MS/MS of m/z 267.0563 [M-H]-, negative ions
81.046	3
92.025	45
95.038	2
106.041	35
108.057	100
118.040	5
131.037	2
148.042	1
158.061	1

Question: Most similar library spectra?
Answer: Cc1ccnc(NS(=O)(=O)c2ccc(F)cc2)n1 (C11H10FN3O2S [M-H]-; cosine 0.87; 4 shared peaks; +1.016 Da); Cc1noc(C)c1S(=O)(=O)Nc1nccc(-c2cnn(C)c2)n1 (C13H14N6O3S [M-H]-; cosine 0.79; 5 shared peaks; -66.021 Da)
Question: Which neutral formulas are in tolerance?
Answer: C10H10ClFN6 (-1.4 ppm), C10H12N4O3S (+2.1 ppm), C6H11F2N6O2P (-5.0 ppm), C7H10F2N4O5 (+6.2 ppm); 33 CHNOPSFCl formulas within 10 ppm
Question: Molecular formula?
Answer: C10H12N4O3S
Question: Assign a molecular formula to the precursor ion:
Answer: C10H11N4O3S-
Question: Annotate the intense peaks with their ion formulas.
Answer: 108.057 C5H6N3-, 106.041 C5H4N3-, 92.025 C4H2N3-
Question: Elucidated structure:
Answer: Cc1ccnc(NS(=O)(=O)c2c(C)noc2C)n1
Question: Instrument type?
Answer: Bruker timsTOF Pro 2
Question: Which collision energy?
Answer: 60 eV
Question: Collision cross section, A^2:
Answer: 153.7
